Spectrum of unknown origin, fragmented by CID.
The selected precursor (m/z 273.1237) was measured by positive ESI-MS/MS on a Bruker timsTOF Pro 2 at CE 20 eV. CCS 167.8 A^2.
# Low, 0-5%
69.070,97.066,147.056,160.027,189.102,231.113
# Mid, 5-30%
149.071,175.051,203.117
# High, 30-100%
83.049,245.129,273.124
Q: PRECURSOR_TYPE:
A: [M+H-H2O]+
Q: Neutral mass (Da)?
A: 290.1267
Q: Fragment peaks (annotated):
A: 245.129 C14H17N2O2+, 175.051 C9H7N2O2+, 83.049 C5H7O+
Q: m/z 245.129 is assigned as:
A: C14H17N2O2+
Q: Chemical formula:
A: C15H18N2O4
Q: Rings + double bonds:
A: 8
Q: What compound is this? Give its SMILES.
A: c1(OC)ccc(C#N)cc1NC(=O)CC(C)(C)CC(=O)O
